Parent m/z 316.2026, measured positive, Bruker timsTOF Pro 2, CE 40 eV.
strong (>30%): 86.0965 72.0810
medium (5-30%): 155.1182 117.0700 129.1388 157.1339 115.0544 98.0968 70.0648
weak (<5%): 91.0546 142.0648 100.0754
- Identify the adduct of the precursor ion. [M+H]+
- MolecularFormula: C18H25N3O2
- Name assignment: N-({bicyclo[4.2.0]octa-1,3,5-trien-7-yl}methyl)-3-oxo-4-propyl-1,4-diazepane-1-carboxamide
- Putative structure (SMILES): O=C(NCC1Cc2ccccc21)N1CCCN(CCC)C(=O)C1
